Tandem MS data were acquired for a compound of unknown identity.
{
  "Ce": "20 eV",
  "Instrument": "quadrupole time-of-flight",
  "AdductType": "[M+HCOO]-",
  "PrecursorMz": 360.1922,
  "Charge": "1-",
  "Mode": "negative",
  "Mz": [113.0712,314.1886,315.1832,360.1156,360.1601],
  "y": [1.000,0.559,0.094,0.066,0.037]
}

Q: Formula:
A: C18H25N3O2
Q: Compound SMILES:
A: CC(NC(=O)N1CCC(C(N)=O)C1)c1ccc2c(c1)CCCC2
